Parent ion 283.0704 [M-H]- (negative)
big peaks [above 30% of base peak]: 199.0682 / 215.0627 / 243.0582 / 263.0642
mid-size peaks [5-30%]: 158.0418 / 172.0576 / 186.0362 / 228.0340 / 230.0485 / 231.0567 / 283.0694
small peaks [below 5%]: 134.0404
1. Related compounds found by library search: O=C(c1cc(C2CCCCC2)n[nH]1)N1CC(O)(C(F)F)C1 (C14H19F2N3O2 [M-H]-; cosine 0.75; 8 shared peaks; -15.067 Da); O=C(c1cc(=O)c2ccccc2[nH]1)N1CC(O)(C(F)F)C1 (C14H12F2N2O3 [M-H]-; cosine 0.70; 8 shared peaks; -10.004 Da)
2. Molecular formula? C13H11F3N2O2
3. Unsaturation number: 8
4. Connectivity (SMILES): O=C(c1cc2cc(F)ccc2[nH]1)N1CC(O)(C(F)F)C1
5. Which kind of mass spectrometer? Bruker timsTOF Pro 2
6. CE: 20 eV
7. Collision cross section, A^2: 154.9
